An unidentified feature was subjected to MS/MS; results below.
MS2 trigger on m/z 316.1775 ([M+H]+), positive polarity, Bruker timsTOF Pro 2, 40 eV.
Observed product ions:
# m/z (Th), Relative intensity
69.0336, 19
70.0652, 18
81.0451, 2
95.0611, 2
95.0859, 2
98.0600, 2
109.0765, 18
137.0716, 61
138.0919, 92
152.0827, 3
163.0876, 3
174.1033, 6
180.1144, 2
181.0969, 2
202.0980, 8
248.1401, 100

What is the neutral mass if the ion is [M+H]+? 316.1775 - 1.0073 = 315.1702 Da.
24 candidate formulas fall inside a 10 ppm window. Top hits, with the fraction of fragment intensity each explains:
C13H22FN5O3 -1.4 ppm, 98%
C16H21N5O2 +2.2 ppm, 100%
C11H22ClN9 +4.9 ppm, 98%
Fragment-based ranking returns C16H21N5O2; error = +2.2 ppm, RDBE = 9.
Fragment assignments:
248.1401 C13H18N3O2+, loss of C3H4N2
138.0919 C8H12NO+, loss of C8H10N4O
137.0716 C7H9N2O+, loss of C9H13N3O
109.0765 C6H9N2+, loss of C10H13N3O2
69.0336 C4H5O+, loss of C12H17N5O
Candidate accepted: O=C(CCCn1cccn1)N1CCCC1c1noc(C2CC2)n1, C16H21N5O2.
